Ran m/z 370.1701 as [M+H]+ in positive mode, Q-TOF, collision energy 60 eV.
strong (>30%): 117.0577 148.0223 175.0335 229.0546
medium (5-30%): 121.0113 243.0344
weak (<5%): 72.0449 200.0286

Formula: C19H23N5OS
Smiles: C1CCCC1(CNc1nn2cc(-c3ccccc3)nc2s1)C(=O)N(C)C
